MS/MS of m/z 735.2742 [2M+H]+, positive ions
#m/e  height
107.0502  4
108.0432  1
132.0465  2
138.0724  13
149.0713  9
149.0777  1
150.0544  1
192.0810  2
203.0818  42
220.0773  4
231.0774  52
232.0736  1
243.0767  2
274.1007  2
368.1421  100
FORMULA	C20H18FN3O3
PRECURSOR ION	C40H37F2N6O6+
RDBE	13
GROUPS	lactam; benzene ring; aryl fluoride
SMILES	Cc1cc(N2CC(c3nc(COc4ccccc4)no3)CC2=O)ccc1F
INSTRUMENT	Bruker timsTOF Pro 2
COLLISION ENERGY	40 eV
CCS	261.3
